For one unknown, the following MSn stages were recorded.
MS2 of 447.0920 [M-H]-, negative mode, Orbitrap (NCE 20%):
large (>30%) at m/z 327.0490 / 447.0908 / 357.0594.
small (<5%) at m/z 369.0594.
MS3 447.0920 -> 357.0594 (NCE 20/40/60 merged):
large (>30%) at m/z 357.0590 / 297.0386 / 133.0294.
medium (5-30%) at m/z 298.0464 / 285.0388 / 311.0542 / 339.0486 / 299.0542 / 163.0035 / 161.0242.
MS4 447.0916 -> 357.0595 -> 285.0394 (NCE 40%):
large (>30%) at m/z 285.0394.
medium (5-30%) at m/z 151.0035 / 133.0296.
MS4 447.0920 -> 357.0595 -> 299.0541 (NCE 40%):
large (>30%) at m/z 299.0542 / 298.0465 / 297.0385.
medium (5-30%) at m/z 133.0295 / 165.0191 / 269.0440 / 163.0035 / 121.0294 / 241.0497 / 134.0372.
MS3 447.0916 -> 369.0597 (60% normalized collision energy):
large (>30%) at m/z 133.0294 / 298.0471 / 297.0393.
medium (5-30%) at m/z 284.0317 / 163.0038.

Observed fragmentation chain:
C21H19O11- -(C3H6O3)-> C18H13O8- -(C3H4O2)-> C15H9O6-
C21H19O11- -(C3H6O3)-> C18H13O8- -(C2H2O2)-> C16H11O6-
C21H19O11- -(C2H6O3)-> C19H13O8-
Which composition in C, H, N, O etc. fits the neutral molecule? C21H20O11. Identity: Orientin. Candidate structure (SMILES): O=c1cc(-c2ccc(O)c(O)c2)oc2c(C3OC(CO)C(O)C(O)C3O)c(O)cc(O)c12. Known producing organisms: Passiflora incarnata, Vitex polygama, Trollius chinensis and others.
